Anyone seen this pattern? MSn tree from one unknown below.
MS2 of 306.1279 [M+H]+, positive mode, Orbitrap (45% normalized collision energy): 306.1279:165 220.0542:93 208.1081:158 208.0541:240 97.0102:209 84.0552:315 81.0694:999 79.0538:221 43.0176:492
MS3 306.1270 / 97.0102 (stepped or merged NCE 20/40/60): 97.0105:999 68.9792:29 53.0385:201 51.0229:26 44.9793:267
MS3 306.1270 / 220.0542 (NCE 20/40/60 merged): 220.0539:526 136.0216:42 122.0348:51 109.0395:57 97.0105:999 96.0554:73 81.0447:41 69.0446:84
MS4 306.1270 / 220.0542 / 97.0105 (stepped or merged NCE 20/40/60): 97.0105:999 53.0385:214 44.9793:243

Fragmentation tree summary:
C15H20N3O2S+, minus C10H15N3O2 gives C5H5S+
C15H20N3O2S+, minus C5H10O gives C10H10N3OS+, minus C5H5N3O gives C5H5S+
1. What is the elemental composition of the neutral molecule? C15H19N3O2S
2. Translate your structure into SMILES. O=C(Cc1ccsc1)Nc1cnn(CC2CCCCO2)c1
